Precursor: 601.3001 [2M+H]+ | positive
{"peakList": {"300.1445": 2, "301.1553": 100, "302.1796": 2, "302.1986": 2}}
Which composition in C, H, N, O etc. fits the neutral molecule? C17H20N2O3. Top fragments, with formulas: 301.1553 C17H21N2O3+. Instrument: Bruker timsTOF Pro 2. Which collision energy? 20 eV. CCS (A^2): 230.4.
